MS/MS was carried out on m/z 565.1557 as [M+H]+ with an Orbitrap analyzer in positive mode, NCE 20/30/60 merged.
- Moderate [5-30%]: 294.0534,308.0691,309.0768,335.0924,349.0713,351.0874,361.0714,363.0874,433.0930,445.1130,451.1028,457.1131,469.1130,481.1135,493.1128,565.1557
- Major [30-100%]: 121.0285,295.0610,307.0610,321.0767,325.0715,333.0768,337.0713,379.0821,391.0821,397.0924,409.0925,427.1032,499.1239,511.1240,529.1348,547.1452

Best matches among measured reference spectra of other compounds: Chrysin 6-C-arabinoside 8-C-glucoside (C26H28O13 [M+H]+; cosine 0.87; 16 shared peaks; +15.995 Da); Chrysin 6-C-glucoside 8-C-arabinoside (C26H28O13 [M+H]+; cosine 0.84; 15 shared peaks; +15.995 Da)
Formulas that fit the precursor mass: C19H33ClF3N6O2PS2 (-0.1 ppm), C26H28O14 (+0.9 ppm), C26H27F3N4O3S2 (+1.3 ppm), C25H29ClF4N2O4S (+2.0 ppm); 377 CHNOPSFCl formulas within 5 ppm
Anyone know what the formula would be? C26H28O14
Proposed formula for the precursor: C26H29O14+
What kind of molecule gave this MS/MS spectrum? Phenylpropanoids and polyketides > Flavonoids > Flavonoid glycosides
Natural-product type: Shikimates and Phenylpropanoids / Flavonoids / Flavones
Known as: Corymboside
Structure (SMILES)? O=c1cc(-c2ccc(O)cc2)oc2c(C3OC(CO)C(O)C(O)C3O)c(O)c(C3OCC(O)C(O)C3O)c(O)c12
Biological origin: Passiflora incarnata, Vicia faba and others
